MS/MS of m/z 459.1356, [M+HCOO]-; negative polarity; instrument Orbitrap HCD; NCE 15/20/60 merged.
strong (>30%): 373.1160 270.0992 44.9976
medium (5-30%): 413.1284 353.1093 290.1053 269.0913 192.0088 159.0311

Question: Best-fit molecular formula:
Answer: C17H20F6N2O3
Question: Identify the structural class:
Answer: Benzoic acids and derivatives
Question: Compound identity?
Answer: flecainide
Question: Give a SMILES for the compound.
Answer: FC(F)(F)COc1ccc(OCC(F)(F)F)c(C(=O)NCC2CCCCN2)c1
